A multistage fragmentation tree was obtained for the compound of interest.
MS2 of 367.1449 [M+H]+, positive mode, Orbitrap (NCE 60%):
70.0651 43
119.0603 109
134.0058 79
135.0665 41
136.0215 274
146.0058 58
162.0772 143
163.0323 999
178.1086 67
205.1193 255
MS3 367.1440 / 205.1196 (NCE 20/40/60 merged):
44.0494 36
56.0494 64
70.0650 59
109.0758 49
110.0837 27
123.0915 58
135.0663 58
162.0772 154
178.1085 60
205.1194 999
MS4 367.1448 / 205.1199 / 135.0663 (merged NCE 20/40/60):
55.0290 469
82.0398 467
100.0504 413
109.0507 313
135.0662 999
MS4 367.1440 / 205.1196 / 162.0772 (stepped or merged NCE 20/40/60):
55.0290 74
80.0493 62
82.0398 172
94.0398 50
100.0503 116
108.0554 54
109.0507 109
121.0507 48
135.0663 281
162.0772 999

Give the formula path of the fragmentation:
C17H19N8S+, minus C8H6N2S gives C9H13N6+, minus C2H5N gives C7H8N5+
Q: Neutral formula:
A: C17H18N8S
Q: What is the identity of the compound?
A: 1-{[3-(THIOPHEN-2-YL)-1H-PYRAZOL-4-YL]METHYL}-4-{[1,2,4]TRIAZOLO[4,3-B]PYRIDAZIN-7-YL}PIPERAZINE
Q: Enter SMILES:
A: c1csc(-c2[nH]ncc2CN2CCN(c3cnn4cnnc4c3)CC2)c1
